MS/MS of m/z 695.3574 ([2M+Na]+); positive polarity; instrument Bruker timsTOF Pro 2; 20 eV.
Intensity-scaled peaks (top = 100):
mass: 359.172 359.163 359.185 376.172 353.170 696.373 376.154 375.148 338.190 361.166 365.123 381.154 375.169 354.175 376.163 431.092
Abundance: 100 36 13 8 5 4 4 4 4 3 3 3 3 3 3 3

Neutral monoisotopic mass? 336.1838
Neutral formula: C21H24N2O2
